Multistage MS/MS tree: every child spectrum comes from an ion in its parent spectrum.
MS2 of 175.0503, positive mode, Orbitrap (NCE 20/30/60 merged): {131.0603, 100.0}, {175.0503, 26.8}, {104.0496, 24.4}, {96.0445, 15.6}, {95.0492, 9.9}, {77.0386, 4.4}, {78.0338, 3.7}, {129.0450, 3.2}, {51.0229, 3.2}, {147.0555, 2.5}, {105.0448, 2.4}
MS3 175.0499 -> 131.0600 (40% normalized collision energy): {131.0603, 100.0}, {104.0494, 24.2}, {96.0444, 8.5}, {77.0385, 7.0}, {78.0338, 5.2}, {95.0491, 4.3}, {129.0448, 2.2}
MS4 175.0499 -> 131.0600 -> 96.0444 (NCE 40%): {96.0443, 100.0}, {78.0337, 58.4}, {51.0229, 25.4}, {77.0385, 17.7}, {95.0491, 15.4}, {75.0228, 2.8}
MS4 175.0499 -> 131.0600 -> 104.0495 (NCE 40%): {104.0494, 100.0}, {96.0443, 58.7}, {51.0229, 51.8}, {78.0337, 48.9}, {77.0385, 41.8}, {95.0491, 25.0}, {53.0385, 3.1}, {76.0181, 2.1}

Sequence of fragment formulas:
C9H7N2O2+ -(CO2)-> C8H7N2+ -(CHN)-> C7H6N+
Q: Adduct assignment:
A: [M+H]+
Q: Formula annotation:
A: C9H6N2O2
Q: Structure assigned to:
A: 1,7-NAPHTHYRIDINE-2-CARBOXYLIC ACID
Q: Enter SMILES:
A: O=C(O)c1ccc2ccncc2n1
